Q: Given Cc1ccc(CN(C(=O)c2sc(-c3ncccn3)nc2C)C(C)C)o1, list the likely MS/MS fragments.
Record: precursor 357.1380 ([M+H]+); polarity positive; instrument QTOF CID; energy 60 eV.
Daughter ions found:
[70.9954,14%];[73.0111,15%];[95.0498,61%];[106.0408,37%];[134.0724,12%];[176.0283,18%];[178.0440,100%];[204.0235,16%]
CCS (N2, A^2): 182.0
